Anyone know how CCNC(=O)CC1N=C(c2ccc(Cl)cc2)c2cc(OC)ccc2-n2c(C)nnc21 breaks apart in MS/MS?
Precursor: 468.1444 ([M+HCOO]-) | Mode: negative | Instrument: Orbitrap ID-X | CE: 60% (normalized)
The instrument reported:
44.9978 (100), 252.0209 (46), 321.0537 (32, C17H10ClN4O-)
